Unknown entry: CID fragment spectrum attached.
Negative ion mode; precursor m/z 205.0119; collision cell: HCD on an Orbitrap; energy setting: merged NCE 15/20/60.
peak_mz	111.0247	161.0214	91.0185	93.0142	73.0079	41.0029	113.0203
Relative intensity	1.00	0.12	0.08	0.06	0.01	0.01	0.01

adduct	[M-H]-
neutral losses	CO2 (carbon dioxide) to 161.0214
formula	C8H5F3O3
smiles	O=C(O)c1c(F)cccc1OC(F)F
name	2-(difluoromethoxy)-6-fluorobenzoic acid
